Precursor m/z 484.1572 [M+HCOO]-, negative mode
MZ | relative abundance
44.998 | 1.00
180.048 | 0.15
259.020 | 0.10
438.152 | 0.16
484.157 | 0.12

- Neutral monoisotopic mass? 439.1599
- Candidate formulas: C20H29N3O4S2 (-2.2 ppm), C12H31ClFN7O3S2 (-2.8 ppm), C20H21N7O5 (-3.2 ppm), C16H31ClN5O3PS (+3.7 ppm), C22H24F3NO5 (-3.8 ppm); 97 CHNOPSFCl formulas within 5 ppm
- Give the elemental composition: C20H29N3O4S2
- Major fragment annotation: 438.152 C20H28N3O4S2-, 259.020 C9H11N2O3S2-
- What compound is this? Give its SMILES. O=C(NC1CCCC1)C1CCN(S(=O)(=O)c2cc(C(=O)N3CCCC3)cs2)CC1
- Can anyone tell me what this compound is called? N-CYCLOPENTYL-1-{[4-(PYRROLIDINE-1-CARBONYL)THIOPHEN-2-YL]SULFONYL}PIPERIDINE-4-CARBOXAMIDE
- MS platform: Orbitrap ID-X
- CE: merged NCE 15/20/60
